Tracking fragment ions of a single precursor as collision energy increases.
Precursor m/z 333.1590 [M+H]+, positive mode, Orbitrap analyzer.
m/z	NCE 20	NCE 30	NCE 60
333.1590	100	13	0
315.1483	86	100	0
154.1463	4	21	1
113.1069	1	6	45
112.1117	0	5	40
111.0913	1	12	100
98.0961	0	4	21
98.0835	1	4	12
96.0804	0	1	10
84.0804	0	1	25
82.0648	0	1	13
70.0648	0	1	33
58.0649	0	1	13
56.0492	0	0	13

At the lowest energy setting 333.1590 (C13H25N4O4S+) is the base peak; at the highest, 111.0913 (C6H11N2+) is.
1. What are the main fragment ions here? 315.1483 C13H23N4O3S+, 154.1463 C9H18N2+, 113.1069 C6H13N2+, 112.1117 C7H14N+, 111.0913 C6H11N2+, 98.0961 C6H12N+, 98.0835 C5H10N2+, 96.0804 C6H10N+
2. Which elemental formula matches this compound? C13H24N4O4S
3. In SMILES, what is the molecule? Cc1onc(N)c1S(=O)(=O)N1CCN(CC(C)(C)O)C(C)C1
